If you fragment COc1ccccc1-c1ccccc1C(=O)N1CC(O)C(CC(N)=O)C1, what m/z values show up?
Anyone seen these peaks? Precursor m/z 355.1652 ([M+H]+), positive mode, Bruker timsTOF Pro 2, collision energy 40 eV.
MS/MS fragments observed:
mz,intensity,formula
155.086,3,C12H11+
165.071,3,C13H9+
168.057,6,C12H8O+
196.052,80,C13H8O2+
211.076,100,C14H11O2+
CCS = 180.4
